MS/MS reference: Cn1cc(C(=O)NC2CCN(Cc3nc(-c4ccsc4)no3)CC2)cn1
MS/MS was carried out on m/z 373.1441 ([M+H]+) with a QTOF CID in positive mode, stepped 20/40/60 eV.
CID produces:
109.040 (int. 999) C5H5N2O+
178.098 (int. 281) C9H12N3O+
221.140 (int. 598) C11H17N4O+
373.145 (int. 127) C17H21N6O2S+
